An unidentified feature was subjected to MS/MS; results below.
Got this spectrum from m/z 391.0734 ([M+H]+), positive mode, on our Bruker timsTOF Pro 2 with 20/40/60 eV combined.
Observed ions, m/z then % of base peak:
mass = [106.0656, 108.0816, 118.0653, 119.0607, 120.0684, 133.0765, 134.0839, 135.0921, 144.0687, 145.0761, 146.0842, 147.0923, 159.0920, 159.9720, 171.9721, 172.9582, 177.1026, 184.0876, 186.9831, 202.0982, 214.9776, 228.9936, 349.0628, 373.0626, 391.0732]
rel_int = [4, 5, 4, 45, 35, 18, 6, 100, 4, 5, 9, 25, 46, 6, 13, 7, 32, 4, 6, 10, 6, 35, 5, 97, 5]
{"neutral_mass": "390.0650", "precursor_ion": "C18H17Cl2N4O2+", "fragments": "373.0626 C18H15Cl2N4O+, 228.9936 C9H7Cl2N2O+, 177.1026 C10H13N2O+, 159.0920 C10H11N2+, 147.0923 C9H11N2+, 135.0921 C8H11N2+, 120.0684 C7H8N2+, 119.0607 C7H7N2+", "neutral_losses": "H2O (water) to 373.0626", "formula": "C18H16Cl2N4O2", "rdbe": "12", "groups": "amide, aniline nitrogen, benzene ring, aryl chloride", "smiles": "C(Nc1ccccc1N(C)C(C)=O)c1nnc(-c2ccc(Cl)cc2Cl)o1"}
